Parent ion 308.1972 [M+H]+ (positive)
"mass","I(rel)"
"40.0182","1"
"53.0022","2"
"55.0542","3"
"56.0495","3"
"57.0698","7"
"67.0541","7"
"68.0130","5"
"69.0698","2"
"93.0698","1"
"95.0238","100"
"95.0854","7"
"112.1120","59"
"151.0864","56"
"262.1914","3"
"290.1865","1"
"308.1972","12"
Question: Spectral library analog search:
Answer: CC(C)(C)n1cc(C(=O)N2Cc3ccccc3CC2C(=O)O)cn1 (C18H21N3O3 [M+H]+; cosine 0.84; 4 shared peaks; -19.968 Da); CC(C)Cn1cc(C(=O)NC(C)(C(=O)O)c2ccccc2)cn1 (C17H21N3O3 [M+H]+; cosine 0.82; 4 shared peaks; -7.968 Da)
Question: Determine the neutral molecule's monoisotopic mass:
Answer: 307.1896
Question: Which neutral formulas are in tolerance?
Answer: C16H25N3O3 (+1.1 ppm), C9H25N9OS (-1.2 ppm), C13H26FN3O4 (-2.6 ppm), C11H26ClN7O (+3.9 ppm), C15H30ClNO3 (-4.9 ppm); 8 CHNOPSFCl formulas within 5 ppm
Question: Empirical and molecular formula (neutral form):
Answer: C16H25N3O3
Question: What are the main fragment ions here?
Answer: 151.0864 C8H11N2O+, 112.1120 C7H14N+, 95.0238 C4H3N2O+, 67.0541 C5H7+, 57.0698 C4H9+
Question: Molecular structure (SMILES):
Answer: CC(C)(C)n1cc(C(=O)NC2(C(=O)O)CCCCCC2)cn1
Question: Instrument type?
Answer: Orbitrap ID-X, MSn scans merged into one pseudo-MS2
Question: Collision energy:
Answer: NCE 15/20/40/60 merged
